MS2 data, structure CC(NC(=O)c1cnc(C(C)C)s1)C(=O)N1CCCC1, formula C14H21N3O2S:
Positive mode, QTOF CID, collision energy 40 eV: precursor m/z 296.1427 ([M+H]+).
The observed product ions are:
BIG PEAKS [above 30% of base peak]:
197.076 [C9H13N2OS+]
MID-SIZE PEAKS [5-30%]:
128.054 [C6H10NS+], 154.033 [C7H8NOS+], 182.052 [C8H10N2OS+], 113.031 [C5H7NS+]
SMALL PEAKS [below 5%]:
128.017, 126.038 [C6H8NS+]
